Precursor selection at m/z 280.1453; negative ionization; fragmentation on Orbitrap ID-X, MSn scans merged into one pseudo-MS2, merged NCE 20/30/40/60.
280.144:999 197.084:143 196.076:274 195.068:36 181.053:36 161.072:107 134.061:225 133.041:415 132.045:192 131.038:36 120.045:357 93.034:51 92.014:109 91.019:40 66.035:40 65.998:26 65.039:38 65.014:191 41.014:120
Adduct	[M-H]-
Neutral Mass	281.1528
Formula	C17H19N3O
Fragments	197.084 C13H11NO-, 196.076 C13H10NO-, 161.072 C9H9N2O-, 132.045 C8H6NO-, 120.045 C7H6NO-, 93.034 C6H5O-, 91.019 C6H3O-, 41.014 CHN2-
Rdbe	10
Class	Organonitrogen compounds / Amines
Smiles	Cc1ccc(N(CC2=NCCN2)c2cccc(O)c2)cc1
Name	phentolamine
